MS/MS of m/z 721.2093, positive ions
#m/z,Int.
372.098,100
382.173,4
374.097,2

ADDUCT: [2M+Na]+
FORMULA: C16H19N3O4S
RDBE: 9
INSTRUMENT: Bruker timsTOF Pro 2
COLLISION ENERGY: 60 eV
CCS: 258.1
